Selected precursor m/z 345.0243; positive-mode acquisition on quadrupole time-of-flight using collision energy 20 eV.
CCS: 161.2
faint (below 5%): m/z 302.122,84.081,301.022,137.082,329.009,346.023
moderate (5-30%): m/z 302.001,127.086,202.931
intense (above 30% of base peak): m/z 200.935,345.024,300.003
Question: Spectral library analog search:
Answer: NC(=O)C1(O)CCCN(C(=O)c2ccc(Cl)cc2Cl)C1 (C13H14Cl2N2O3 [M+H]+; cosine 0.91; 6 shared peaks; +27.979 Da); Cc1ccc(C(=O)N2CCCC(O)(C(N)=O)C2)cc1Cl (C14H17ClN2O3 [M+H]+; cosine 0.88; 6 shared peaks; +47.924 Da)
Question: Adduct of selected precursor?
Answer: [M+H]+
Question: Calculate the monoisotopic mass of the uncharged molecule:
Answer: 344.0172
Question: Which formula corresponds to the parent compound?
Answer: C13H14BrFN2O3
Question: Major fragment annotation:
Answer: 300.003 C12H12BrFNO2+, 200.935 C7H3BrFO+, 127.086 C6H11N2O+
Question: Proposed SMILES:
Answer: NC(=O)C1(O)CCCN(C(=O)c2ccc(F)cc2Br)C1
